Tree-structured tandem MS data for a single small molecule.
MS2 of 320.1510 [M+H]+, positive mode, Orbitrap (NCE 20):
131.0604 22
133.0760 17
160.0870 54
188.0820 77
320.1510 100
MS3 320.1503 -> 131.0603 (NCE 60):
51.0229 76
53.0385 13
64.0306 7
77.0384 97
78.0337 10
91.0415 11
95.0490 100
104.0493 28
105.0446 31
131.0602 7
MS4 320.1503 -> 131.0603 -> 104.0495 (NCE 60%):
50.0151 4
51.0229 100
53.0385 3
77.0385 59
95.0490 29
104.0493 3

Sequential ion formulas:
C18H18N5O+ -(C10H11N3O)-> C8H7N2+ -(CHN)-> C7H6N+
{"formula": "C18H17N5O", "smiles": "Cc1nc2ccccc2n1Cc1nc2ccccc2n1CC(N)=O"}
